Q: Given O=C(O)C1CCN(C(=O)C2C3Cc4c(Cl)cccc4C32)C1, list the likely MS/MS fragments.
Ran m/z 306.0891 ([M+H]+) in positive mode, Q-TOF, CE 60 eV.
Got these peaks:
mz:
77.039, 126.047, 127.054, 128.063, 156.057, 162.023, 163.031
Rel. Int.:
2, 2, 34, 100, 7, 2, 9
Ion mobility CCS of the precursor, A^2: 173.3
